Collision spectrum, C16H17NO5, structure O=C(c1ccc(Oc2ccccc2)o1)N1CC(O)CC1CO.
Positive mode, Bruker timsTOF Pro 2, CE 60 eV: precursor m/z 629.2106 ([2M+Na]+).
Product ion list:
{148.0774, 17}[C9H10NO+] {151.0543, 11} {179.0868, 5} {326.1007, 100}[C16H17NNaO5+]
CCS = 238.8
